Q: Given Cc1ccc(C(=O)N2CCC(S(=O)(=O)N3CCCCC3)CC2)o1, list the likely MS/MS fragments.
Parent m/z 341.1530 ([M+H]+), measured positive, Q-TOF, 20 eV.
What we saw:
98.097 ; intensité 7 | 109.029 ; intensité 32 (C6H5O2+) | 138.056 ; intensité 4 (C7H8NO2+) | 192.103 ; intensité 100 (C11H14NO2+) | 256.064 ; intensité 4 (C11H14NO4S+) | 341.154 ; intensité 49 (C16H25N2O4S+)
CCS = 178.8
